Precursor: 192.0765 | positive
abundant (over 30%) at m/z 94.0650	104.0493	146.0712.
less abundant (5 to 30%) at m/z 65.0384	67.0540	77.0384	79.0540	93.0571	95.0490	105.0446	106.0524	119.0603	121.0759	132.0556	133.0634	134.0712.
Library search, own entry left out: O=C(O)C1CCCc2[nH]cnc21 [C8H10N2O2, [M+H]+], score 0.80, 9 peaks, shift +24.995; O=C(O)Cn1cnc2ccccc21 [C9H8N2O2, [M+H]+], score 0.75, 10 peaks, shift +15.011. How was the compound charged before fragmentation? [M+H]+. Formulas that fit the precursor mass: C9H9N3O2 (-1.3 ppm). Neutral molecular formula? C9H9N3O2. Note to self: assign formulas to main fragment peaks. 146.0712 C8H8N3+, 134.0712 C7H8N3+, 133.0634 C7H7N3+, 132.0556 C7H6N3+. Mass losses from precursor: CH2O2 (formic acid (or H2O + CO)) to 146.0712, C2H4O2 (acetic acid) to 132.0556. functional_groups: carboxylic acid, pyridine, pyrazole. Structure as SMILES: C(=O)(O)Cn1cc2cc(C)cnc2n1. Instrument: Orbitrap ID-X. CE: 60% (normalized).
